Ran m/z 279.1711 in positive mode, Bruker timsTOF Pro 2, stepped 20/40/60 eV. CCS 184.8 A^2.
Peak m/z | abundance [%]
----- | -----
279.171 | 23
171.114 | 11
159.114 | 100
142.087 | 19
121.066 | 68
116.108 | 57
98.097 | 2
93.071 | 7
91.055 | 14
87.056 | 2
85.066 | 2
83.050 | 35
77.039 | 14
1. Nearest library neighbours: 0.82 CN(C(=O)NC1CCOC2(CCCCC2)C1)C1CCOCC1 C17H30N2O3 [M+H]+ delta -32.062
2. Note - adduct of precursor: [M+H]+
3. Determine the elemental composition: C15H22N2O3
4. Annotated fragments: 159.114 C7H15N2O2+; 121.066 C8H9O+; 116.108 C6H14NO+
5. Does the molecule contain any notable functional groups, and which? amide; tertiary amine; benzene ring; morpholine
6. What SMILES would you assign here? Cc1ccccc1OCCCN1CCOC(C(N)=O)C1
